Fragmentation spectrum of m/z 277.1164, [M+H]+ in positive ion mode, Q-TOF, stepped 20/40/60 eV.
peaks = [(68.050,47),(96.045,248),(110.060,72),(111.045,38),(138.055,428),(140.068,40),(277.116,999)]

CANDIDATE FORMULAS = C14H19ClF2O (-0.5 ppm), C12H15F3N2O2 (+2.0 ppm), C9H16F4N2O3 (-2.1 ppm), C8H17N6O3P (-3.1 ppm), C6H18ClFN6O3 (-7.9 ppm); 20 CHNOPSFCl formulas within 10 ppm
FORMULA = C12H15F3N2O2
FRAGMENTS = 140.068 C5H9F3N+; 138.055 C7H8NO2+; 110.060 C6H8NO+; 96.045 C5H6NO+; 68.050 C4H6N+
SMILES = CCc1noc(C)c1C(=O)N(CC(F)(F)F)C1CC1
